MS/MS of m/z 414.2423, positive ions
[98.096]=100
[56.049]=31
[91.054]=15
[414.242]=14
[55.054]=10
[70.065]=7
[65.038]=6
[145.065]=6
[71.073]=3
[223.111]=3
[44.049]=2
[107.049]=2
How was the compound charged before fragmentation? [M+H]+. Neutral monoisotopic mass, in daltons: 413.2355. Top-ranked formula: C28H31NO2. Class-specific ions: 91.054 = benzyl/tropylium; 70.065 = pyrrolinium (proline/pyrrolidine immonium). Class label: Phenylnaphthalenes. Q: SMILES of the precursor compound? Oc1ccc2c(c1)CCC(c1ccccc1)C2c1ccc(OCCN2CCCC2)cc1. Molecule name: Lasofoxifene. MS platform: Orbitrap ID-X, MSn scans merged into one pseudo-MS2. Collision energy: NCE 20/40/45/60 merged.
